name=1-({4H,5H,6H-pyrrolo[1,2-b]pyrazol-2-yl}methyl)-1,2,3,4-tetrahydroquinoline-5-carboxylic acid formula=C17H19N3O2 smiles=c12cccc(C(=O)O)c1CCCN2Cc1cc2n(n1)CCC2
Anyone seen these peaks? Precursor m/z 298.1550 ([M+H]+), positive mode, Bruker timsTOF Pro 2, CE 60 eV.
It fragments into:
#MZ,I(rel)
121.0767,100
77.0396,26
91.0550,11
94.0658,5
Collision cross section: 171.7
